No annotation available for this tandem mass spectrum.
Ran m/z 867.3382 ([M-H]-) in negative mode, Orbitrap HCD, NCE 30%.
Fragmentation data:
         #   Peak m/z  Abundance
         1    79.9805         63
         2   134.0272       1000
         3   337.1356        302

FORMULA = C40H52F4N6O9S
SMILES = CCC1C2CN(C(=O)C(C(C)(C)C)NC(=O)OC3CC3CCCCC(F)(F)c3nc4ccc(OC)cc4nc3O2)C1C(=O)NC1(C(=O)NS(=O)(=O)C2(C)CC2)CC1C(F)F
NAME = Voxilaprevir
